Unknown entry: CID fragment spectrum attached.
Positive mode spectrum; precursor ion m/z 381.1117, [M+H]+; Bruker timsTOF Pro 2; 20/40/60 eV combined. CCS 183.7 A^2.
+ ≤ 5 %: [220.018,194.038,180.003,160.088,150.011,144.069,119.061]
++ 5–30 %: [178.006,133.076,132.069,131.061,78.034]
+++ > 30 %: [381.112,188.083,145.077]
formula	C20H17ClN4O2
smiles	Cc1nc2ccccn2c1CNC(=O)c1c(-c2ccccc2Cl)noc1C
name	3-(2-chlorophenyl)-5-methyl-N-({2-methylimidazo[1,2-a]pyridin-3-yl}methyl)-1,2-oxazole-4-carboxamide
